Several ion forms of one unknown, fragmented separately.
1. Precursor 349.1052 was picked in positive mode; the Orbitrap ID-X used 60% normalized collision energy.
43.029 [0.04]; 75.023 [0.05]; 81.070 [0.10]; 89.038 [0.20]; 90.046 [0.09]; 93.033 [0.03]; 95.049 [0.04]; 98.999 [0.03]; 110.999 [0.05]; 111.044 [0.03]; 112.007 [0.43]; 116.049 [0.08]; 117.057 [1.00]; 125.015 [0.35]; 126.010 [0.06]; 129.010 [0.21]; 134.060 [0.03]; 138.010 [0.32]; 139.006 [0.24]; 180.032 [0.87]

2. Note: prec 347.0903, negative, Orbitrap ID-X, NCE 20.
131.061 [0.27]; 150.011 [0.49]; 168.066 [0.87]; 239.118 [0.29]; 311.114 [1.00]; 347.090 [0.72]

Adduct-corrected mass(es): 348.0979 from 349.1052 as [M+H]+, 348.0976 from 347.0903 as [M-H]-.
Give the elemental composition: C16H17ClN4O3
Fragmentation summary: from the [M-H]- precursor, 311.114 C16H15N4O3-, 168.066 C8H10NO3-
Deduced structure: O=C(NC1CCC(C(=O)O)CC1)c1cnnn1-c1ccccc1Cl
